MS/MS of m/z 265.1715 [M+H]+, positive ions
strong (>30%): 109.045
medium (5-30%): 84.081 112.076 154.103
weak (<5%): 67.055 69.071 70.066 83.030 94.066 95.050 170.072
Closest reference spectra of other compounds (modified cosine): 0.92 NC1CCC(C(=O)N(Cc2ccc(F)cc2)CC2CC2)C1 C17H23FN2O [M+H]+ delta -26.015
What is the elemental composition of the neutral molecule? C15H21FN2O
Write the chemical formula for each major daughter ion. 154.103 C9H13FN+, 112.076 C6H10NO+, 109.045 C7H6F+, 84.081 C5H10N+, 67.055 C5H7+
Connectivity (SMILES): CCN(Cc1cccc(F)c1)C(=O)C1CCCC1N
Instrument: Bruker timsTOF Pro 2
Energy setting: 40 eV
CCS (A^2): 164.9
